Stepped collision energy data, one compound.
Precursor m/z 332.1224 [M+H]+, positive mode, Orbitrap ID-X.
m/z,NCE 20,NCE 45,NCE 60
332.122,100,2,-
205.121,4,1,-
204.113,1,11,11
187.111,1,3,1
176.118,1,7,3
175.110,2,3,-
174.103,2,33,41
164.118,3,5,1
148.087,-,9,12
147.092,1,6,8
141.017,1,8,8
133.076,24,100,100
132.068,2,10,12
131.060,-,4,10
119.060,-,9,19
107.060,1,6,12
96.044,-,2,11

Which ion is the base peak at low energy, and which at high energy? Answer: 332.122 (C17H19FN3OS+) and 133.076 (C8H9N2+), respectively.
1. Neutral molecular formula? C17H18FN3OS
2. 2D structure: CN(C(=O)CSc1ccc(F)cc1)C1CN(c2ccccn2)C1
